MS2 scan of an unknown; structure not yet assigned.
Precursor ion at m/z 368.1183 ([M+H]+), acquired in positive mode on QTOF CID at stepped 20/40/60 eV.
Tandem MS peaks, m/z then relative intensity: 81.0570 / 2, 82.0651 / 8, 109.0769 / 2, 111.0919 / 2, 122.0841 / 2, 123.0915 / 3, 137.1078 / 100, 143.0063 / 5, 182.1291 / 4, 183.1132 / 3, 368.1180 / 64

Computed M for [M+H]+: 368.1183 - 1.0073 = 367.1110
formula_candidates=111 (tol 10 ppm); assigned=C17H19ClFN3O3; error=+3.1 ppm; rdbe=9
Proposed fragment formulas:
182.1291 C9H16N3O+, loss of C8H4ClFO2
143.0063 C7H5ClF+, loss of C10H15N3O3
137.1078 C8H13N2+, loss of C9H7ClFNO3
123.0915 C7H11N2+, loss of C10H9ClFNO3
Substructure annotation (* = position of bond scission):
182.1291 *NC(=O)C(C)c1c(C)nn(C)c1C
143.0063 *C(*)c1ccc(Cl)c(F)c1
137.1078 *C(C)c1c(C)nn(C)c1C
Best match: 2-(4-chloro-3-fluorophenyl)-2-[2-(1,3,5-trimethyl-1H-pyrazol-4-yl)propanamido]acetic acid (C17H19ClFN3O3), SMILES Cc1nn(C)c(C)c1C(C)C(=O)NC(C(=O)O)c1ccc(Cl)c(F)c1
